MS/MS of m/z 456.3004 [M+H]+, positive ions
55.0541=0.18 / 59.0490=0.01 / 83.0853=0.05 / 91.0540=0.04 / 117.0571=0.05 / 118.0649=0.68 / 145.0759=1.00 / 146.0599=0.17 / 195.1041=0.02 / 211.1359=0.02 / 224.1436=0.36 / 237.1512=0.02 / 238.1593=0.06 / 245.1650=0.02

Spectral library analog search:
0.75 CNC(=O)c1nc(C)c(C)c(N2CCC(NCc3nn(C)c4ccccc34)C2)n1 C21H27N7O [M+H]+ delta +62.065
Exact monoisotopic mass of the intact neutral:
455.2937
Which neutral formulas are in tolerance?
C30H37N3O (-1.2 ppm), C24H42ClF4N (-2.3 ppm), C19H39F2N5O5 (+2.6 ppm), C20H46N3O4PS (-3.4 ppm), C22H44ClF2N3S (+4.1 ppm); 29 CHNOPSFCl formulas within 5 ppm
From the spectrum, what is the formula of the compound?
C30H37N3O
Main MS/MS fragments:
238.1593 C17H20N+; 224.1436 C16H18N+; 146.0599 C9H8NO+; 145.0759 C9H9N2+; 118.0649 C8H8N+; 117.0571 C8H7N+; 83.0853 C6H11+; 55.0541 C4H7+
Characteristic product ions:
91.0540 = benzyl/tropylium
Functional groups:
amide, primary amine, benzene ring, pyridine
Deduced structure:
c1cc(-c2ccc(CCC)cc2)ccc1N(CC(N)C(C)CC)C(=O)C1CC1c1ccccn1
Compound:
(1R,2R)-2-PCCA
Instrument:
Orbitrap ID-X
Which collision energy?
60% (normalized)
